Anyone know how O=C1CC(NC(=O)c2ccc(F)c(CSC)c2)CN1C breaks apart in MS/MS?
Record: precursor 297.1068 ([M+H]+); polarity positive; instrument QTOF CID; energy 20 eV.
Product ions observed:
STRONG	98.060 [C5H8NO+]
MEDIUM	183.028 [C9H8FOS+] / 297.107 [C14H18FN2O2S+]
WEAK	152.050 [C8H7FNO+] / 200.054 [C9H11FNOS+]
CCS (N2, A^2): 174.8
